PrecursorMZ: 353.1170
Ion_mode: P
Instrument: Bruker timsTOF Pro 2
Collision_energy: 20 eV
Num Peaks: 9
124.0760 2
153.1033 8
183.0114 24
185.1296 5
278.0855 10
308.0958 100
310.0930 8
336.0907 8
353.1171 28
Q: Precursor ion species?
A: [M+H]+
Q: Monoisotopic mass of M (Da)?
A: 352.1093
Q: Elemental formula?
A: C16H20N2O5S
Q: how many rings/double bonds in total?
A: 8
Q: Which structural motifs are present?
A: amide; sulfonamide; benzene ring; pyrrolidine
Q: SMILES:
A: NC(=O)C12CCOCC1CN(S(=O)(=O)c1ccc3c(c1)CCO3)C2
